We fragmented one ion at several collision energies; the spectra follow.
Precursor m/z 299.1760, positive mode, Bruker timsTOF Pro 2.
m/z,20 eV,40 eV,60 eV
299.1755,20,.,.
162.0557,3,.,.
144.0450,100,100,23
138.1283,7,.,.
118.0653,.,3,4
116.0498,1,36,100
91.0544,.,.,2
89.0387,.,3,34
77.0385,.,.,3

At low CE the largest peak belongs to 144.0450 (C9H6NO+); by high CE, 116.0498 (C8H6N+) is largest.
PRECURSOR_TYPE: [M+H]+. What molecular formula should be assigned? C18H22N2O2. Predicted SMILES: O=C(NCC1CCOC2(CCC2)C1)c1cc2ccccn2c1.
